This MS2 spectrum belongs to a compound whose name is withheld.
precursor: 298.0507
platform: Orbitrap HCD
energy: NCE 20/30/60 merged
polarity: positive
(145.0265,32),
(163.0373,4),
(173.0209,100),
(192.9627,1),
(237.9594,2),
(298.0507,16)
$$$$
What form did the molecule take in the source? [M+H-H2O]+. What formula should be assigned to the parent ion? C14H11F3NOS+. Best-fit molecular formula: C14H12F3NO2S. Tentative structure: O=C(NCC(O)c1cccs1)c1cccc(C(F)(F)F)c1.
